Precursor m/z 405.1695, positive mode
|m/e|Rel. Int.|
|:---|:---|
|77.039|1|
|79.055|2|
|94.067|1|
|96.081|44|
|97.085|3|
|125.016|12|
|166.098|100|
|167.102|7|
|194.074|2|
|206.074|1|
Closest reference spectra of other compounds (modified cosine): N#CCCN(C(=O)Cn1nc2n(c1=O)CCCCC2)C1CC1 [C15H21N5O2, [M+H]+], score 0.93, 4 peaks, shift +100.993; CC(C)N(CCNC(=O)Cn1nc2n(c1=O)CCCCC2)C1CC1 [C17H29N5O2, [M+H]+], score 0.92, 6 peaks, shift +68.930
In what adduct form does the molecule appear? [M+H]+
Possible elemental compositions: C20H25ClN4O3 (+1.7 ppm), C26H28S2 (-2.5 ppm), C10H23ClF2N10O3 (+2.7 ppm), C17H29Cl2F3N2O (+3.3 ppm); 142 CHNOPSFCl formulas within 10 ppm
So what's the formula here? C20H25ClN4O3
Which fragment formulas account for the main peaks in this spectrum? 166.098 C8H12N3O+, 125.016 C7H6Cl+, 96.081 C6H10N+
What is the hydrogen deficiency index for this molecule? 10
Resolved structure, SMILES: O=C(Cn1nc2n(c1=O)CCCCC2)N1CCC(O)(Cc2ccc(Cl)cc2)C1
Which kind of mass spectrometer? Bruker timsTOF Pro 2
Which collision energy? 60 eV
CCS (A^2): 200.7
